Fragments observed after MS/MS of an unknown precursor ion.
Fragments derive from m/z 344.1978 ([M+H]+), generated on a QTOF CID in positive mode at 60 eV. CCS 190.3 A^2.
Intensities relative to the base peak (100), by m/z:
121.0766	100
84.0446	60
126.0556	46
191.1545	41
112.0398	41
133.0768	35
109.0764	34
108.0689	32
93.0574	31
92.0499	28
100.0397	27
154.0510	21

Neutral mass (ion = [M+H]+): 344.1978 - 1.0073 = 343.1905 Da.
Candidate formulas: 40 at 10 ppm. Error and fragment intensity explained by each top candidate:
C16H26FN3O4 -0.6 ppm, 100%
C19H25N3O3 +2.7 ppm, 100%
C13H26N7O2P +5.7 ppm, 96%
C16H29N3O3S -7.1 ppm, 100%
Tied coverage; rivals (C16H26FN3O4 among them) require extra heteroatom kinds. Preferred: C19H25N3O3, +2.7 ppm, RDBE 9.
Top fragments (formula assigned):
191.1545 C12H19N2+, loss of C7H7NO3
133.0768 C8H9N2+, loss of C11H17NO3
126.0556 C6H8NO2+, loss of C13H18N2O
121.0766 C7H9N2+, loss of C12H17NO3
112.0398 C5H6NO2+, loss of C14H20N2O
108.0689 C6H8N2+, loss of C13H18NO3
84.0446 C4H6NO+, loss of C15H20N2O2
Parts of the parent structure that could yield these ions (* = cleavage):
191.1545 *Nc1cccc(N2CCCCCC2)c1
126.0556 *CCN1C(=O)CCC1=O
112.0398 *CN1C(=O)CCC1=O
Identified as O=C(CCN1C(=O)CCC1=O)Nc1cccc(N2CCCCCC2)c1 (molecular formula C19H25N3O3).
